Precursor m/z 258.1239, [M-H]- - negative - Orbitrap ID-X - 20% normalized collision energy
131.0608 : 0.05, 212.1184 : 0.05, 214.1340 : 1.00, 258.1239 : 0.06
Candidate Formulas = C9H18ClN7 (-0.2 ppm), C11H21ClF3N (-1.1 ppm), C7H14FN9O (+2.5 ppm), C14H17N3O2 (-3.5 ppm), C6H19ClFN7O (-4.6 ppm); 6 CHNOPSFCl formulas within 5 ppm
Formula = C14H17N3O2
Fragments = 214.1340 C13H16N3-; 212.1184 C13H14N3-; 131.0608 C8H7N2-
Smiles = O=C(O)c1cc(C(C)(C)C)n(Cc2cccnc2)n1
